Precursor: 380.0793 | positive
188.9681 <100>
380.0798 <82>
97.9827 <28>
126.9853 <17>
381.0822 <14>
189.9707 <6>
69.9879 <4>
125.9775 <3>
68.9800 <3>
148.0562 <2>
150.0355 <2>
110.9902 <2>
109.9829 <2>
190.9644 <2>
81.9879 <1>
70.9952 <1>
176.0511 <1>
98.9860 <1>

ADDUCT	[M+H]+
FORMULA	C18H18FNO3S2
NAME	7'-fluoro-1'-(5-methanesulfonylthiophene-2-carbonyl)-1',2'-dihydrospiro[cyclopentane-1,3'-indole]
SMILES	CS(=O)(=O)c1ccc(C(=O)N2CC3(CCCC3)c3cccc(F)c32)s1
INSTRUMENT	Bruker timsTOF Pro 2
COLLISION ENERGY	stepped 20/40/60 eV
CCS	186.6
